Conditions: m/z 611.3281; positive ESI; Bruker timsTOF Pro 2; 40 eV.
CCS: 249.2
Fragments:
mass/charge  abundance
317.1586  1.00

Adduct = [2M+Na]+
Neutral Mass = 294.1692
Formula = C14H22N4O3
Fragments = 317.1586 C14H22N4NaO3+
